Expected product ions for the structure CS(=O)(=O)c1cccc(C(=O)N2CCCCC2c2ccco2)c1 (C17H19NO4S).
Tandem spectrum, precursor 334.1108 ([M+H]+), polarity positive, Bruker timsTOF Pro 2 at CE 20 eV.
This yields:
Peak m/z,I %
117.0705,3
135.0811,100
183.0120,41
185.0071,3
200.0377,4
252.0699,2
266.0854,68
268.0840,6
334.1116,4
Ion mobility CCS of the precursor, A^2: 177.8
